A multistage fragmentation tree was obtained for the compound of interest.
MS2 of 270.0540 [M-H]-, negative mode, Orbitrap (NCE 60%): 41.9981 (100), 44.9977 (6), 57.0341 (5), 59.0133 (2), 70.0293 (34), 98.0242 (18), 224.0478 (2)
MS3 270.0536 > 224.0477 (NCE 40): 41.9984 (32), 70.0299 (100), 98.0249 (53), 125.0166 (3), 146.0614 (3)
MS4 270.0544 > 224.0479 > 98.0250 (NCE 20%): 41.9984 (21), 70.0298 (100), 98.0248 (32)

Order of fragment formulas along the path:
C12H13ClNO4- -(CH2O2)-> C11H11ClNO2- -(C7H7Cl)-> C4H4NO2-
{"formula": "C12H14ClNO4", "smiles": "Cc1ccc(C(=O)NCC(C)(O)C(=O)O)cc1Cl"}
